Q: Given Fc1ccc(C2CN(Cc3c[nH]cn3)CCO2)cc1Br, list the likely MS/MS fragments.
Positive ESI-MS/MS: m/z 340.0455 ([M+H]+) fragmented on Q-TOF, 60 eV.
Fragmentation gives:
m/z 81.0444,999(C4H5N2+) 122.0528,116(C8H7F+) 135.0589,39(C9H8F+) 136.0555,79 137.0635,140 146.0529,45(C10H7F+) 148.0560,213(C9H7FN+) 162.0709,43(C10H9FN+) 186.9543,39(C7H5BrF+) 214.9749,36(C8H7BrFN+)
Collision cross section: 171.5
